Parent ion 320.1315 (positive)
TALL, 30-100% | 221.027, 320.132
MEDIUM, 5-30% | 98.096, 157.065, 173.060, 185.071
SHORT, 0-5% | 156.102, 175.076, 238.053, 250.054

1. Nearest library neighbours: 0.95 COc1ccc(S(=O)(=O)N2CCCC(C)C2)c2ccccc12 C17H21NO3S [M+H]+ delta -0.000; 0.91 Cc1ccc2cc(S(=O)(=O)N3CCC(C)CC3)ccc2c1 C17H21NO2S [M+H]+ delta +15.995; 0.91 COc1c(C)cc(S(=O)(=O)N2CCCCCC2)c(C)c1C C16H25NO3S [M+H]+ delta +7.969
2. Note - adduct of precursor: [M+H]+
3. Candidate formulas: C17H21NO3S (0.0 ppm), C9H23ClFN5O2S (-0.9 ppm), C14H22FNO4S (-3.6 ppm), C10H24ClFN3O3P (+4.5 ppm); 21 CHNOPSFCl formulas within 5 ppm
4. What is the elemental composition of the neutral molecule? C17H21NO3S
5. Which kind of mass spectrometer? Orbitrap ID-X
6. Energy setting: NCE 20%
